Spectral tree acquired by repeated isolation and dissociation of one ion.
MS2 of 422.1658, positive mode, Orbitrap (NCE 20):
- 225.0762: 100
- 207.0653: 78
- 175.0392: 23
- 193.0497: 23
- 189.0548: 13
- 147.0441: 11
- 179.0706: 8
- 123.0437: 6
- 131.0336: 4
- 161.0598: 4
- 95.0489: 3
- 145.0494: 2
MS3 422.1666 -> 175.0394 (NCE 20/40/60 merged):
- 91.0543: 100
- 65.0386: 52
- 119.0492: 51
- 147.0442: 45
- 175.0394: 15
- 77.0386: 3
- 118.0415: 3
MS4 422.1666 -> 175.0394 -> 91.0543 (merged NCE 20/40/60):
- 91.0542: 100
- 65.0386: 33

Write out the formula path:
C17H28NO11+ -(C7H21NO8)-> C10H7O3+ -(C3O3)-> C7H7+
{"adduct": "[M+NH4]+", "formula": "C17H24O11", "name": "Gardenoside", "smiles": "COC(=O)C1=COC(OC2OC(CO)C(O)C(O)C2O)C2C1C=CC2(O)CO"}
